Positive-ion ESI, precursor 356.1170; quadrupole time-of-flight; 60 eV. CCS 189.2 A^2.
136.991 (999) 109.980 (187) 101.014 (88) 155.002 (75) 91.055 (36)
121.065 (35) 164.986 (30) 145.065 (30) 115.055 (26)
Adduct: [M+H]+
Candidate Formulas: C19H18ClN3O2 (+2.7 ppm), C14H18ClF4N3O (+6.4 ppm), C13H25NO6S2 (-7.3 ppm), C12H23ClFN5S2 (+8.4 ppm), C12H23FN3O4PS (-9.5 ppm); 85 CHNOPSFCl formulas within 10 ppm
Formula: C19H18ClN3O2
Precursor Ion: C19H19ClN3O2+
Groups: amide, methoxy, nitrile, benzene ring, pyridine, piperidine, aryl chloride
Smiles: C1CN(C(=O)c2ncc(C#N)cc2Cl)CCC1c1cccc(OC)c1
